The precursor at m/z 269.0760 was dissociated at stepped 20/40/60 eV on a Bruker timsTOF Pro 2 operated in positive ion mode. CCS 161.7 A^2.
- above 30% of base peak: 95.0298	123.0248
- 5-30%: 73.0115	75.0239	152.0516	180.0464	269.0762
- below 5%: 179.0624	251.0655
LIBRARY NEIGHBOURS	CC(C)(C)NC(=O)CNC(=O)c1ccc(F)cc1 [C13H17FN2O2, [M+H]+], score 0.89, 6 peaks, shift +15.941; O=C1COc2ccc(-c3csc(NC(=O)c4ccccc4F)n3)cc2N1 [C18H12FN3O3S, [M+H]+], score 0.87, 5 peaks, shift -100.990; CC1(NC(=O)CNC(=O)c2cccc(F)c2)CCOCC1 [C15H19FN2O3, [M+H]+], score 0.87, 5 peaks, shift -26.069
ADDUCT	[M+H]+
NEUTRAL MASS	268.0682
CANDIDATE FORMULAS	C12H13FN2O2S (+2.0 ppm), C17H10F2O (-4.7 ppm), C11H18ClFO2S (-4.8 ppm), C12H16N2OS2 (-6.3 ppm); 31 CHNOPSFCl formulas within 10 ppm
FORMULA	C12H13FN2O2S
SMILES	O=C(CNC(=O)c1ccc(F)cc1)NC1CSC1
